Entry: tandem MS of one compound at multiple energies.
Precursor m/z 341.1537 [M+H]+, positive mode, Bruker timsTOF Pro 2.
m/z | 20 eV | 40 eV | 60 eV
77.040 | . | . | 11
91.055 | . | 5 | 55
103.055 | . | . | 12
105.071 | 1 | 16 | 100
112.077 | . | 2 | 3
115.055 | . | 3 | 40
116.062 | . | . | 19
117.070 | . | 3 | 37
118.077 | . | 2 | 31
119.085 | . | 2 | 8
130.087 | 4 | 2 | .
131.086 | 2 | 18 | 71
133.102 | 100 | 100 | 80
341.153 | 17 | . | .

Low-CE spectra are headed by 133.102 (C10H13+); high-CE spectra are headed by 105.071 (C8H9+).
fragments: 133.102 C10H13+; 131.086 C10H11+; 118.077 C9H10+; 117.070 C9H9+; 115.055 C9H7+; 105.071 C8H9+; 103.055 C8H7+; 91.055 C7H7+
formula: C16H24N2O4S
smiles: Cc1cccc(C)c1CCNS(=O)(=O)N1CCC(C(=O)O)CC1
name: 1-{[2-(2,6-dimethylphenyl)ethyl]sulfamoyl}piperidine-4-carboxylic acid
